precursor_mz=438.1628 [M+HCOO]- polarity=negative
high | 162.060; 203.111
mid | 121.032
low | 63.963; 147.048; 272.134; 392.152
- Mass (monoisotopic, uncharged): 393.1644
- Possible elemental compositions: C17H31NO5S2 (+0.6 ppm), C20H28ClN3OS (+1.1 ppm), C10H29ClN7O5P (-2.6 ppm), C11H27ClF2N7O2P (+6.5 ppm); 100 CHNOPSFCl formulas within 10 ppm
- Predicted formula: C17H31NO5S2
- Assigned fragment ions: 203.111 C10H19O2S-, 162.060 C6H12NO2S-, 121.032 C4H9O2S-
- Inferred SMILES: CC(C)C(C(=O)N1CCC(C)S(=O)(=O)CC1)S(=O)(=O)C1CCCCC1
- Instrument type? Bruker timsTOF Pro 2
- CE: 40 eV
- Collision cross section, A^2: 194.2
